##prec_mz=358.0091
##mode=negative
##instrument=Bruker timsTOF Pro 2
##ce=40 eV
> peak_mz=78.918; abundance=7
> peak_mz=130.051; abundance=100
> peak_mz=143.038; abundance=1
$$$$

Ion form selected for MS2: [M-H]-. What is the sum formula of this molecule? C14H15BrFNO4. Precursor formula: C14H14BrFNO4-. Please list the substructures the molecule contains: carboxylic acid; amide; benzene ring; morpholine; aryl fluoride; aryl bromide. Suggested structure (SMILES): O=C(O)C1CN(C(=O)CCc2ccc(Br)cc2F)CCO1.
